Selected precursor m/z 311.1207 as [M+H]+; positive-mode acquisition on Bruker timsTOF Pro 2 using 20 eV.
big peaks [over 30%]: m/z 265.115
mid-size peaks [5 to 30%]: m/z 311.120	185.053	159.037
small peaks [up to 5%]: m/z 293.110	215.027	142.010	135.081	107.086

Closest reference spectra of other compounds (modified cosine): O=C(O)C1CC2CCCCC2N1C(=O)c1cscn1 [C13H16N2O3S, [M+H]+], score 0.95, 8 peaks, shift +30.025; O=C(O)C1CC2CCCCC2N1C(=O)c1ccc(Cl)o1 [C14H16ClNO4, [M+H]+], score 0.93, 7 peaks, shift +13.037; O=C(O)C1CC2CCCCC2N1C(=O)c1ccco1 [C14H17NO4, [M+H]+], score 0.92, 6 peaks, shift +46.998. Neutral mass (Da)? 310.1129. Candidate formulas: C15H16F2N2O3 (+1.7 ppm), C12H17F3N2O4 (-2.0 ppm), C18H15FN2O2 (+5.4 ppm); 45 CHNOPSFCl formulas within 10 ppm. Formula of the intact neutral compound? C15H16F2N2O3. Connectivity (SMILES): O=C(O)C1CC2CCCCC2N1C(=O)c1ncc(F)cc1F. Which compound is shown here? 1-(3,5-difluoropyridine-2-carbonyl)-octahydro-1H-indole-2-carboxylic acid.
